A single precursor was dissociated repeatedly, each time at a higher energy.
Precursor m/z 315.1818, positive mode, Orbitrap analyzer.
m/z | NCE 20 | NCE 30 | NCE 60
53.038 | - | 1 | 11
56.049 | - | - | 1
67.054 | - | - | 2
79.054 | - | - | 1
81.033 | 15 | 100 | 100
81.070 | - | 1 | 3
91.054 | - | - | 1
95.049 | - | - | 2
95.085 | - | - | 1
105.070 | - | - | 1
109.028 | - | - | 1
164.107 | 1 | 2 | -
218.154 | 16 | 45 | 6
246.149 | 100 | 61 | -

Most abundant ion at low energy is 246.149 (C15H20NO2+); at high energy it is 81.033 (C5H5O+).
1. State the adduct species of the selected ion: [M+H]+
2. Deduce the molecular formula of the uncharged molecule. C17H22N4O2
3. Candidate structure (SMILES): O=C(c1ccc(Cn2ccnn2)o1)N1CCC2(CCCC2)CC1
